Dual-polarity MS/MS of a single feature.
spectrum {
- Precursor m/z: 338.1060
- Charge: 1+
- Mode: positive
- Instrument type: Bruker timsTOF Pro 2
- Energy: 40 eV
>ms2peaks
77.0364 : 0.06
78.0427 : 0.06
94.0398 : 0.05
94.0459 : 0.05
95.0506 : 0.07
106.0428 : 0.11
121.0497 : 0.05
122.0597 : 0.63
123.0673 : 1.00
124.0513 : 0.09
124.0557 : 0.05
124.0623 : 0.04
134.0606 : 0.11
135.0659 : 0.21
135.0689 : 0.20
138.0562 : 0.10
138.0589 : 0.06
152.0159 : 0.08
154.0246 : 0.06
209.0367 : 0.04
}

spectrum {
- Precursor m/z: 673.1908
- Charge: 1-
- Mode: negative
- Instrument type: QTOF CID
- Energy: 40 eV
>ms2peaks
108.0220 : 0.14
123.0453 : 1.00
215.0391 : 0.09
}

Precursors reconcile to 337.0987 from 338.1060 as [M+H]+; 337.0990 from 673.1908 as [2M-H]-.
formula	C16H19NO5S
fragments	from the [2M-H]- precursor, 215.0391 C9H11O4S-; 123.0453 C7H7O2-; 108.0220 C6H4O2-
smiles	COc1ccc(OCCS(=O)(=O)N(C)c2ccc(O)cc2)cc1
